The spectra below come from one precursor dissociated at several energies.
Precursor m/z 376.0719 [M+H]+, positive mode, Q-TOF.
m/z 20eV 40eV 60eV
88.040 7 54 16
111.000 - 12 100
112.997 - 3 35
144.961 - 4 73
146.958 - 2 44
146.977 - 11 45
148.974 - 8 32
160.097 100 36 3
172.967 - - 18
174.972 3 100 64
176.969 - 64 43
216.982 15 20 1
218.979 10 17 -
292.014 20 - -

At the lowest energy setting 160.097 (C7H14NO3+) is the base peak; at the highest, 111.000 (C6H4Cl+) is.
fragments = 292.014 C11H12Cl2NO4+, 216.982 C9H7Cl2O2+, 174.972 C7H5Cl2O+, 160.097 C7H14NO3+, 146.977 C6H5Cl2+, 144.961 C6H3Cl2+, 111.000 C6H4Cl+, 88.040 C3H6NO2+
formula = C16H19Cl2NO5
smiles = O=C(O)CN(C(=O)CCOc1ccc(Cl)cc1Cl)C1CCOCC1
name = 2-[3-(2,4-dichlorophenoxy)-N-(oxan-4-yl)propanamido]acetic acid
